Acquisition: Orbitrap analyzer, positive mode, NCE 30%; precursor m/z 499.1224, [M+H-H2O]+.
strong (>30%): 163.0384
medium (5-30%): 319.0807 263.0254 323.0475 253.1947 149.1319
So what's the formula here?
C25H24O12
Any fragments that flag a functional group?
163.0384 = caffeoyl acylium
Class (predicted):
Organic oxygen compounds > Organooxygen compounds
Natural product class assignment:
Shikimates and Phenylpropanoids > Phenylpropanoids (C6-C3)
Putative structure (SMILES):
O=C(C=Cc1ccc(O)c(O)c1)OC1C(O)CC(OC(=O)C=Cc2ccc(O)c(O)c2)(C(=O)O)CC1O
Name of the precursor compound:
1,4-Dicaffeoylquinic acid
Reported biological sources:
Echinacea angustifolia, Echinacea purpurea, among others
